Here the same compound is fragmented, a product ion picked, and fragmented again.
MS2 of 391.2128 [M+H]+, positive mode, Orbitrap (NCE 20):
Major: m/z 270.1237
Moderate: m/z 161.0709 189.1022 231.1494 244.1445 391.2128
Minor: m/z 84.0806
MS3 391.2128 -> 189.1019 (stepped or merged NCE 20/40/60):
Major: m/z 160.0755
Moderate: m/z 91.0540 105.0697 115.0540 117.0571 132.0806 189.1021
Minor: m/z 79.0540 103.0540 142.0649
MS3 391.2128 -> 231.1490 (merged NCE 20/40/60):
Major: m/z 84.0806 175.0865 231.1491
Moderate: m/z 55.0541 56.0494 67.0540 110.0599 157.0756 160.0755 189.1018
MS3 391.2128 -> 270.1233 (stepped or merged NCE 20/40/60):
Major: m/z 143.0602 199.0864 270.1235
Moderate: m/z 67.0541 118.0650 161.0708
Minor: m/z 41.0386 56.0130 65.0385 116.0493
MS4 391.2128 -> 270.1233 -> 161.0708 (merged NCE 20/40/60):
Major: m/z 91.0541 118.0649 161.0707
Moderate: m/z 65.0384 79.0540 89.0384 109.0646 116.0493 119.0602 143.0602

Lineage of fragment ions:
C23H27N4O2+ -(C12H14N2O)-> C11H13N2O+
C23H27N4O2+ -(C9H8N2O)-> C14H19N2O+
C23H27N4O2+ -(C8H11N)-> C15H16N3O2+ -(C6H7NO)-> C9H9N2O+
Anyone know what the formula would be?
C23H26N4O2
What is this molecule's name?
N-(3,5-DIMETHYLPHENYL)-4-(6-METHYL-4-OXO-3,4-DIHYDROQUINAZOLIN-3-YL)PIPERIDINE-1-CARBOXAMIDE
Write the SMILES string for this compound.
Cc1cc(C)cc(NC(=O)N2CCC(n3cnc4ccc(C)cc4c3=O)CC2)c1
